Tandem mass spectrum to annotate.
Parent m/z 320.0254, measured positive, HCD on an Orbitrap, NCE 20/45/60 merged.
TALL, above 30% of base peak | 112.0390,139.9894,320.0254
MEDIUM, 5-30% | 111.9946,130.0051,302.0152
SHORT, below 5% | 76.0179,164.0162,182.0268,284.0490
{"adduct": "[M+H]+", "formula": "C14H10ClN3O2S", "smiles": "COc1ccc2nc(NC(=O)c3cccnc3Cl)sc2c1"}
